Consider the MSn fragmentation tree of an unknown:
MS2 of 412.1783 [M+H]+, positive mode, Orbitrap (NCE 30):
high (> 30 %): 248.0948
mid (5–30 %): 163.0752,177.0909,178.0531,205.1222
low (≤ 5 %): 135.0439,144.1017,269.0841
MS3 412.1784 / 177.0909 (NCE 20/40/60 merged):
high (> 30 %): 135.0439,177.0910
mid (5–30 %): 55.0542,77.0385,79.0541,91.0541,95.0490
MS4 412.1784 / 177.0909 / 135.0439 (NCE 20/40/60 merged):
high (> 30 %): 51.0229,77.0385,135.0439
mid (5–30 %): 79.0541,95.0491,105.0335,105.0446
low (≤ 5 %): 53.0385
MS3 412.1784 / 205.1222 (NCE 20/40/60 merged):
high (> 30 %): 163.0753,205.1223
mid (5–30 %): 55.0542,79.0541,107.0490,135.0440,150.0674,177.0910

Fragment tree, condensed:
C20H30NO6S+, minus C9H17NO4S gives C11H13O2+, minus C3H6 gives C8H7O2+
C20H30NO6S+, minus C7H13NO4S gives C13H17O2+
Molecular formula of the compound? C20H29NO6S
Report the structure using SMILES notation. COC(=O)C1CCN(S(=O)(=O)CCCOc2cccc3c2OC(C)(C)C3)CC1
